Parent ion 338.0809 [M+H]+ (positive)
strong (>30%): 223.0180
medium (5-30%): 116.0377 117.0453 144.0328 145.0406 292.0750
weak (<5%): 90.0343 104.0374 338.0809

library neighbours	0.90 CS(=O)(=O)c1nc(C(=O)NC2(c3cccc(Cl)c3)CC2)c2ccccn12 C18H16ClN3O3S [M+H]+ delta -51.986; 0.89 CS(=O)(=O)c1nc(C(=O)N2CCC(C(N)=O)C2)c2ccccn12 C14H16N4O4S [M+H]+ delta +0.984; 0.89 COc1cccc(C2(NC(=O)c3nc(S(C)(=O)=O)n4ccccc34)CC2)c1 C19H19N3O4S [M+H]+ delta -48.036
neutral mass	337.0732
formula	C14H15N3O5S
groups	carboxylic acid, amide, sulfone, pyridine, pyrrolidine, imidazole
name	(2R)-1-{3-methanesulfonylimidazo[1,5-a]pyridine-1-carbonyl}pyrrolidine-2-carboxylic acid
smiles	c1(C(=O)N2CCCC2C(=O)O)nc(S(C)(=O)=O)n2ccccc12
instrument	Bruker timsTOF Pro 2
collision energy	20/40/60 eV combined
ccs	174.9
